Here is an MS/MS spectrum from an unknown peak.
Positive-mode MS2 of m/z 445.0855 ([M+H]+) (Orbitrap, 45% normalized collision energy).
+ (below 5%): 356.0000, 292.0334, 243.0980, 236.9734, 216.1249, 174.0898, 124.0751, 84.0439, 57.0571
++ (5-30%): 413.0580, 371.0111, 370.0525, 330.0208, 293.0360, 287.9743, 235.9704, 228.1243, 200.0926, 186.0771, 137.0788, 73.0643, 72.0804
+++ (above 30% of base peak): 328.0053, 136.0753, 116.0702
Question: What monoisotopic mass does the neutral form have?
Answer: 444.0771
Question: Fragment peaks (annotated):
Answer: 413.0580 C14H18IN6O+, 371.0111 C11H12IN6O+, 370.0525 C13H17IN5+, 328.0053 C10H11IN5+, 287.9743 C7H7IN5+, 216.1249 C11H14N5+, 57.0571 C3H7N+
Question: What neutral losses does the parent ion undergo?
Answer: CH4O (methanol) to 413.0580
Question: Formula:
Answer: C15H21IN6O2
Question: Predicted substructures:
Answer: methoxy, carbamate, pyrazole, pyrimidine
Question: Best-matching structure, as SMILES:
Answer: N(CC(C)NC(=O)OC)c1nccc(-c2cn(C(C)C)nc2I)n1
